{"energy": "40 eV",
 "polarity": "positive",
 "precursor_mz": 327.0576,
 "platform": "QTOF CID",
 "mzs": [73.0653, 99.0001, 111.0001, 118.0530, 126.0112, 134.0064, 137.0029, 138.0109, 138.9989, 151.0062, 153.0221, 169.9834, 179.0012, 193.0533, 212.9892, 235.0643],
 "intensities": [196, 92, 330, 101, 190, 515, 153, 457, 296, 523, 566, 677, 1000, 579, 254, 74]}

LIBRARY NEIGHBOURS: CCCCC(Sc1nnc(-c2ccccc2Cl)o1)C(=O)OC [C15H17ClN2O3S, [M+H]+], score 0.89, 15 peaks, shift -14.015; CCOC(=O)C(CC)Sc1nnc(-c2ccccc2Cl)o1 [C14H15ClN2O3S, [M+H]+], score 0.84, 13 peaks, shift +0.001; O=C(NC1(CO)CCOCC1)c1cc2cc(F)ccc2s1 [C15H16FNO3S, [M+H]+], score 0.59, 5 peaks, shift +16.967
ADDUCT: [M+H]+
CANDIDATE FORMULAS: C11H13ClF6O2 (-1.5 ppm), C6H17Cl2FN6O2S (+2.6 ppm), C14H15ClN2O3S (+3.5 ppm), C9H19Cl2F2N2O2P (-8.0 ppm), C11H11ClN6O4 (-8.3 ppm); 106 CHNOPSFCl formulas within 10 ppm
FORMULA: C14H15ClN2O3S
GROUPS: ester; methoxy; thioether; benzene ring; aryl chloride
NAME: methyl 2-{[5-(2-chlorophenyl)-1,3,4-oxadiazol-2-yl]sulfanyl}-3-methylbutanoate
SMILES: O=C(OC)C(Sc1nnc(-c2ccccc2Cl)o1)C(C)C
